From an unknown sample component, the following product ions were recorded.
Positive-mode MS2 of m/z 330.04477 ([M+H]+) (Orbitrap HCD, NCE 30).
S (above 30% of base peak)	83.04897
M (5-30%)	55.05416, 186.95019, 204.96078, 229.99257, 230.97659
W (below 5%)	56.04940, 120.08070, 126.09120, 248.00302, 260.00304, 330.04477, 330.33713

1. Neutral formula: C12H16BrN3O3
2. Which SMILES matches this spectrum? Cn1cc(Br)c(C(=O)N2CCOC3(CCOC3)C2)n1
